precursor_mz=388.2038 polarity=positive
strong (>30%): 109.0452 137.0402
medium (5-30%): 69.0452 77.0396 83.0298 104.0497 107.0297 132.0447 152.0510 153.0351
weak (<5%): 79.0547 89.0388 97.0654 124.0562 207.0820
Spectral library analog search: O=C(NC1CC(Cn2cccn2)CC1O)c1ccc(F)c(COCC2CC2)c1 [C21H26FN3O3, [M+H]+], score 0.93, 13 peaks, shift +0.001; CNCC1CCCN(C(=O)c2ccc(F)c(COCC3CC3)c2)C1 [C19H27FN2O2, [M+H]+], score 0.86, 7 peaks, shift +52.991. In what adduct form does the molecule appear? [M+H]+. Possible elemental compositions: C21H26FN3O3 (+1.8 ppm), C17H30F4NO2P (+3.9 ppm), C12H31FN7O2PS (-4.2 ppm), C14H29N9S2 (-5.7 ppm), C14H31F2N5OS2 (+7.0 ppm); 73 CHNOPSFCl formulas within 10 ppm. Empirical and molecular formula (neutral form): C21H26FN3O3. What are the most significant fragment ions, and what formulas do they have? 153.0351 C8H6FO2+, 152.0510 C8H7FNO+, 137.0402 C8H6FO+, 109.0452 C7H6F+, 104.0497 C7H6N+. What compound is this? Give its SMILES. O=C(NC1CC(Cn2ccnc2)CC1O)c1ccc(F)c(COCC2CC2)c1. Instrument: Bruker timsTOF Pro 2. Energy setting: 60 eV. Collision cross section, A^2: 198.9.
